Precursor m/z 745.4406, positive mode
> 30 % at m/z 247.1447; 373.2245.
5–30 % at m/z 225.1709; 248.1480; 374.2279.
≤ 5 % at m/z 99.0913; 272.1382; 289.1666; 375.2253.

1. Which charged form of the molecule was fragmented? [2M+H]+
2. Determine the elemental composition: C20H28N4O3
3. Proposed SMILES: n1c(CN2CCN(C(=O)Cc3cccc(OC)c3)CC2)noc1CC(C)C
4. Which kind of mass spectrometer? Bruker timsTOF Pro 2
5. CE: 40 eV
6. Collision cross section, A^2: 277.7
